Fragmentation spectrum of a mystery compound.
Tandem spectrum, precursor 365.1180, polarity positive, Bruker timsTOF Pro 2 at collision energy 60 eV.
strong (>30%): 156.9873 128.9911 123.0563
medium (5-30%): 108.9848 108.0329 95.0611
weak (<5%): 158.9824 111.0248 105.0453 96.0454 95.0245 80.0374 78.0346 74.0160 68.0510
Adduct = [M+H]+
Formula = C17H18ClFN4O2
Smiles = CCc1[nH]ncc1C(=O)N1CCN(C(=O)c2ccc(F)cc2Cl)CC1
